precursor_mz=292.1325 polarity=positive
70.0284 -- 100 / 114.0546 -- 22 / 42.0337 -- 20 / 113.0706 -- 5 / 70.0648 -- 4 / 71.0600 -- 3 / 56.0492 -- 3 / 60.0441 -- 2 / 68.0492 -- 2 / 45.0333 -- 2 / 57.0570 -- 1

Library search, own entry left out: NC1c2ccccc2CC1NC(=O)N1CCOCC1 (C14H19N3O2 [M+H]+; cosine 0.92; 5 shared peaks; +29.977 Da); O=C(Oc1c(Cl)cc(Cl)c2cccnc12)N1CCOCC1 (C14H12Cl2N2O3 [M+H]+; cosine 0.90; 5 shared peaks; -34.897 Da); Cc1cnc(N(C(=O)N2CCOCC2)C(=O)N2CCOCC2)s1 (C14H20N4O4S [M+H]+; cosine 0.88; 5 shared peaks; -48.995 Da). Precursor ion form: [M+H]+. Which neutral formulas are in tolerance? C11H21N3O4S (-0.2 ppm), C14H18ClN5 (+0.5 ppm), C11H18F5NO2 (-1.9 ppm), C10H19FN5O2P (-2.8 ppm), C12H22FN3S2 (+4.5 ppm); 12 CHNOPSFCl formulas within 5 ppm. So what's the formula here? C11H21N3O4S. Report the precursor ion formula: C11H22N3O4S+. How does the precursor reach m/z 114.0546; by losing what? C6H14N2O2S. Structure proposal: CCS(=O)(=O)N1CCN(C(=O)N2CCOCC2)CC1. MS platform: Orbitrap ID-X. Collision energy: NCE 60%.
